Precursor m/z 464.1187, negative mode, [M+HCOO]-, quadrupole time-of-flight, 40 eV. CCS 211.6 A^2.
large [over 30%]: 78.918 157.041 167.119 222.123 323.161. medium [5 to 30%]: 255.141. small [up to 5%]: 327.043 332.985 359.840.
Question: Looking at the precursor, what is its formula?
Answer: C21H27BrN3O4-
Question: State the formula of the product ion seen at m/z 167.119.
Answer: C9H15N2O-
Question: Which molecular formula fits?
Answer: C20H26BrN3O2
Question: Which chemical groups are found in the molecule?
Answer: amide; urea; benzene ring; piperidine; aryl bromide
Question: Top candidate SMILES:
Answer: O=C(NCC1(c2cccc(Br)c2)CC1)NC1CCN(C(=O)C2CC2)CC1
